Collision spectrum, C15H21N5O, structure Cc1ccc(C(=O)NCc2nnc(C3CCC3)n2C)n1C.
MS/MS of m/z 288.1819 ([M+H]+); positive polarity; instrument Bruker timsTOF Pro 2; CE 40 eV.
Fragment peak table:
<94.0653, 6>[C6H8N+] <110.0717, 6>[C5H8N3+] <122.0605, 100>[C7H8NO+] <122.0725, 15>[C6H8N3+] <150.1032, 7>[C8H12N3+] <165.0776, 14>[C7H9N4O+] <193.1091, 7>[C9H13N4O+]
Collision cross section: 173.9
